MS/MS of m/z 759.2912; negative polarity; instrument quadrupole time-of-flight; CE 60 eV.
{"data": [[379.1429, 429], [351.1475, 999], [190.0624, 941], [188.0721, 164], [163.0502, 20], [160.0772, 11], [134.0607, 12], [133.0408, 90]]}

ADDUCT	[2M-H]-
NEUTRAL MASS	380.1485
FORMULA	C20H20N4O4
SMILES	CC1CCN(C(=O)c2ccc3c(=O)n(C)c(=O)n(C)c3n2)c2c(O)cccc21
